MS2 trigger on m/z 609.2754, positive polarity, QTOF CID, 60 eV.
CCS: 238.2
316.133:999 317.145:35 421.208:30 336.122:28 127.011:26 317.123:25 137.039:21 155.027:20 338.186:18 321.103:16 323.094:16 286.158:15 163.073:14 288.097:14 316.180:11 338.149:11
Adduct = [2M+Na]+
Formula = C16H20FNO3
Smiles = Cc1cc(F)cc(C(=O)N2CCCC(CCC(=O)O)C2)c1
Name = 3-[1-(3-fluoro-5-methylbenzoyl)piperidin-3-yl]propanoic acid
